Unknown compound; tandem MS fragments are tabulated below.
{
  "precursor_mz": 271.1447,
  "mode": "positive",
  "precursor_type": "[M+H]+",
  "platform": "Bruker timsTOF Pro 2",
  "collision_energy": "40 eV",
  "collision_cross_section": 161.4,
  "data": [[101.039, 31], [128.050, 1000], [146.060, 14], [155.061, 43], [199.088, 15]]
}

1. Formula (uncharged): C16H18N2O2
2. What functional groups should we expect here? amide, benzene ring, pyridine, morpholine
3. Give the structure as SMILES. CCC1COCCN1C(=O)c1nccc2ccccc12
